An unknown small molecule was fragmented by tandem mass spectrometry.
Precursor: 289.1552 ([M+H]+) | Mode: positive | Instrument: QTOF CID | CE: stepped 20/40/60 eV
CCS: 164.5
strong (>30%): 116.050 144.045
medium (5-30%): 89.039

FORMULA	C16H20N2O3
SMILES	COC(=O)CN(CC(C)C)C(=O)c1cccc2cc[nH]c12
